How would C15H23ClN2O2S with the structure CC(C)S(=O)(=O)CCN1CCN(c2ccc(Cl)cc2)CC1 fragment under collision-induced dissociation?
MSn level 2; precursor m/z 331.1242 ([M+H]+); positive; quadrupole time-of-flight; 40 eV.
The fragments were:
+++ (over 30%): 154.0424 196.0754
++ (5 to 30%): 70.0664 84.0559 84.0812 98.0727 138.0116 149.0449 168.0389 169.1087 170.1159 179.1303 194.0766 196.0818 209.0825 223.1010
Ion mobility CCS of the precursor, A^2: 178.4
